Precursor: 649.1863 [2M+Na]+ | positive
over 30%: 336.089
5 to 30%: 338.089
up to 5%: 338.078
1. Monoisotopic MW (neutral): 313.0984
2. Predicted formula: C14H19NO5S
3. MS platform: Bruker timsTOF Pro 2
4. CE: stepped 20/40/60 eV
5. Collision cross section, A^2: 253.1
